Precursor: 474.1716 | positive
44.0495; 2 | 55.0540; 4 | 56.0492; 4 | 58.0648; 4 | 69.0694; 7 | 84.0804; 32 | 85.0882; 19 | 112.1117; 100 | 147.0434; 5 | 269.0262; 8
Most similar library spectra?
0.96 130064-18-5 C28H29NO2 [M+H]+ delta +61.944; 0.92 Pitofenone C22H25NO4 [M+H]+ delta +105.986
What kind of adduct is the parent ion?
[M+H]+
Which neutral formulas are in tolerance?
C21H30ClFN3O4P (-0.7 ppm), C17H27ClF3N5O5 (-2.0 ppm), C17H32ClF4NO5S (+3.7 ppm), C28H27NO4S (-3.7 ppm); 127 CHNOPSFCl formulas within 5 ppm
Which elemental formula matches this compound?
C28H27NO4S
Q: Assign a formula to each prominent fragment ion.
112.1117 C7H14N+; 85.0882 C5H11N+; 84.0804 C5H10N+
How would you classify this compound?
Organooxygen compounds / Carbonyl compounds
Can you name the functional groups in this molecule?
ketone; phenol; tertiary amine; benzene ring; piperidine; thiophene
Which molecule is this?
raloxifene
Give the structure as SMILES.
O=C(c1ccc(OCCN2CCCCC2)cc1)c1c(-c2ccc(O)cc2)sc2cc(O)ccc12
Instrument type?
Orbitrap ID-X
Which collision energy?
45% (normalized)
